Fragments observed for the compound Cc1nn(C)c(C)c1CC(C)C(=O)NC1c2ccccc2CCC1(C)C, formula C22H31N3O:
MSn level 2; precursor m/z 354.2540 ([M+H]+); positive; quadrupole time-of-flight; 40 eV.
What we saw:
> 30 %:
159.1175 [C12H15+], 117.0706 [C9H9+]
5–30 %:
131.0862 [C10H11+], 123.0926 [C7H11N2+]
≤ 5 %:
354.2554 [C22H32N3O+], 196.1452 [C10H18N3O+], 115.0549 [C9H7+], 91.0554 [C7H7+]
